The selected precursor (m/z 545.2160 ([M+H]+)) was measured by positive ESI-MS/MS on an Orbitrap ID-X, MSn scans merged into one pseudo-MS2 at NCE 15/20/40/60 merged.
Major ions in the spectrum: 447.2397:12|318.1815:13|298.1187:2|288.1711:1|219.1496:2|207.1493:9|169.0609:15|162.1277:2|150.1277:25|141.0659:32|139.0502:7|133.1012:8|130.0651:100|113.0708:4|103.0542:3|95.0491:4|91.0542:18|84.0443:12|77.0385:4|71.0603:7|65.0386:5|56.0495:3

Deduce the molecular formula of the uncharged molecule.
C26H33N4O7P
Title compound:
BRCA1-IN-2
Write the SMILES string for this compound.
O=C(CNC(=O)C(COP(=O)(O)O)NC(=O)CCc1c[nH]c2ccccc12)NCCCCc1ccccc1
